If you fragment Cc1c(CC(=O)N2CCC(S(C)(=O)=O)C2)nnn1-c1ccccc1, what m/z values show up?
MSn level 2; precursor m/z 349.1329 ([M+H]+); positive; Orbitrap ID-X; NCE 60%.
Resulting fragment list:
strong (>30%): 144.0804
medium (5-30%): 41.0384 62.9896 68.0491 69.0331 70.0648 71.0488 78.9844 81.0001 96.0440 143.0726 150.0579
weak (<5%): 56.0128 70.0409 95.0487 117.0694 118.0647 128.0491 130.0647 133.0314
